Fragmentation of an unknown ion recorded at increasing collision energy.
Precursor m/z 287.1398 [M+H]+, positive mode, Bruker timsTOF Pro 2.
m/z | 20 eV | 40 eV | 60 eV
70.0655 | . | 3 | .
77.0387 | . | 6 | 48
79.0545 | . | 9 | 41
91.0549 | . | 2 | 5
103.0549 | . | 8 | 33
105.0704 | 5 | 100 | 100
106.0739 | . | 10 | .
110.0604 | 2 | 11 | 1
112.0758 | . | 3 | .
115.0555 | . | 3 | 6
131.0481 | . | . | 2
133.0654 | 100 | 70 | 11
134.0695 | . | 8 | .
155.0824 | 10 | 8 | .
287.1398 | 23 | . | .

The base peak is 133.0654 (C9H9O+) when the collision energy is low and 105.0704 (C8H9+) when it is high.
{"fragments": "133.0654 C9H9O+; 110.0604 C6H8NO+; 105.0704 C8H9+; 103.0549 C8H7+; 79.0545 C6H7+; 77.0387 C6H5+", "formula": "C16H18N2O3", "name": "N-(3,4-dihydro-2H-1-benzopyran-4-yl)-2-(3,5-dimethyl-1,2-oxazol-4-yl)acetamide", "smiles": "Cc1noc(C)c1CC(=O)NC1CCOc2ccccc21"}
